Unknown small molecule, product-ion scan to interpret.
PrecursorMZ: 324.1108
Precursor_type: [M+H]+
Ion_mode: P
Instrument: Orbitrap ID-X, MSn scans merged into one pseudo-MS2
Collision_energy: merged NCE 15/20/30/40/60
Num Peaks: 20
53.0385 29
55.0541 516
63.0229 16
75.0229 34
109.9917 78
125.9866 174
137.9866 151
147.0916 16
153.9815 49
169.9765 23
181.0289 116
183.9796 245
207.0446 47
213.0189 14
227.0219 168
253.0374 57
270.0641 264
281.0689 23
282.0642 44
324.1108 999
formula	C15H18ClN3O3
rdbe	8
smiles	O=C(c1ccc([N+](=O)[O-])cc1Cl)N1CCN(CC2CC2)CC1
